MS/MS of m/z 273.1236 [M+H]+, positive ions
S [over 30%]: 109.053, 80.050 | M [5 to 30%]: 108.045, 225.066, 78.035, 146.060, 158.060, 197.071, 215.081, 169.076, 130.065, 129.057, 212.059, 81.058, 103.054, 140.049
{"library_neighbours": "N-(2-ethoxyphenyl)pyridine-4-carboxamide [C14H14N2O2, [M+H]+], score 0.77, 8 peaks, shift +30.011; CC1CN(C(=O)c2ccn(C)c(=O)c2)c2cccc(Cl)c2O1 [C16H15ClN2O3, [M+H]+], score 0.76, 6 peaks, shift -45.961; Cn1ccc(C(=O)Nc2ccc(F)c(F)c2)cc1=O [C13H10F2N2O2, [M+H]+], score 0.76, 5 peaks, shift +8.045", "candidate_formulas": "C15H16N2O3 (+0.8 ppm), C8H13FN8O2 (+6.5 ppm), C15H19ClF2 (+7.3 ppm), C8H21N2O6P (+9.6 ppm); 28 CHNOPSFCl formulas within 10 ppm", "formula": "C15H16N2O3", "fragments": "109.053 C6H7NO+, 108.045 C6H6NO+, 80.050 C5H6N+", "smiles": "Cn1ccc(C(=O)Nc2cccc(OCC)c2)cc1=O", "name": "N-(3-ethoxyphenyl)-1-methyl-2-oxo-1,2-dihydropyridine-4-carboxamide", "instrument": "Bruker timsTOF Pro 2", "collision_energy": "60 eV", "ccs": "167.8"}
